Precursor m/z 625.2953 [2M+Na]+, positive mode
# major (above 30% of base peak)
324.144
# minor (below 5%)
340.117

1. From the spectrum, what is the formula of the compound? C15H19N5O2
2. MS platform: Bruker timsTOF Pro 2
3. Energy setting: 40 eV
4. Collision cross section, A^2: 229.0
